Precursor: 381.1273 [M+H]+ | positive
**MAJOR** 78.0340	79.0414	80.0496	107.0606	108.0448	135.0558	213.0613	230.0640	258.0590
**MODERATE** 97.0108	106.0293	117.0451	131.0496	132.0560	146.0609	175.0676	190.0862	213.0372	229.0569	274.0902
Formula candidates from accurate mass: C17H23ClF2O5 (-0.5 ppm), C21H20N2O3S (+1.5 ppm), C18H24N2O3S2 (-7.4 ppm), C13H27F2O6PS (-8.9 ppm), C15H25O9P (-9.5 ppm); 147 CHNOPSFCl formulas within 10 ppm. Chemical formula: C21H20N2O3S. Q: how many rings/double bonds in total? 13. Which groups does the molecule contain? amide; methoxy; benzene ring; pyridine; thiophene. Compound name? 6,7-dimethoxy-2-(pyridine-3-carbonyl)-1-(thiophen-2-yl)-1,2,3,4-tetrahydroisoquinoline. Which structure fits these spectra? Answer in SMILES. c12cc(OC)c(OC)cc1C(c1cccs1)N(C(=O)c1cccnc1)CC2. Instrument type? Bruker timsTOF Pro 2. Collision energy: 60 eV. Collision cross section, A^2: 197.3.
